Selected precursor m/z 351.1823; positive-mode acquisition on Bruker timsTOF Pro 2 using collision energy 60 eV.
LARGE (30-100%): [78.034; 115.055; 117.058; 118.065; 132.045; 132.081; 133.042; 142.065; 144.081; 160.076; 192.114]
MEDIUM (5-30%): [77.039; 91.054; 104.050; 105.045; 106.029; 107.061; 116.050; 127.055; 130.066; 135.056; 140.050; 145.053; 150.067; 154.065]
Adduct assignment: [M+H]+
Chemical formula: C20H22N4O2
What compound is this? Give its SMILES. CCCNC(=O)c1ccc(N2CCC3(C2)C(=O)Nc2ccccc23)nc1
